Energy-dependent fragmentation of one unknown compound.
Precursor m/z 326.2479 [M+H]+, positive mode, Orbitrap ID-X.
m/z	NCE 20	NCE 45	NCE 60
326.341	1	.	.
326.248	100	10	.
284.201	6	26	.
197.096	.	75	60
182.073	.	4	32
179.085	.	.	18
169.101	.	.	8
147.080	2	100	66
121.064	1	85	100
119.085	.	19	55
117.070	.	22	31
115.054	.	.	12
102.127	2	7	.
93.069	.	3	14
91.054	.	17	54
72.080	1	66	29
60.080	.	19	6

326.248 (C22H32NO+) dominates at low energy and 121.064 (C8H9O+) at high energy.
Which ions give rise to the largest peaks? 284.201 C19H26NO+, 197.096 C14H13O+, 182.073 C13H10O+, 179.085 C14H11+, 147.080 C10H11O+, 121.064 C8H9O+, 119.085 C9H11+, 117.070 C9H9+. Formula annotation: C22H31NO. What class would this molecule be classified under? Benzene and substituted derivatives / Diphenylmethanes. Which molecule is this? tolterodine. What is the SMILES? Cc1ccc(O)c(C(CCN(C(C)C)C(C)C)c2ccccc2)c1.
